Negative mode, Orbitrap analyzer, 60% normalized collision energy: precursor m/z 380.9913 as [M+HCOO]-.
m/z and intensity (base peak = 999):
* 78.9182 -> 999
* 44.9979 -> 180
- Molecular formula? C14H13BrN2OS
- Which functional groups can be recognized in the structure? amide; pyridine; thiophene; aryl bromide
- Top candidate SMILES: s1ccc(C2(CNC(=O)c3cncc(Br)c3)CC2)c1
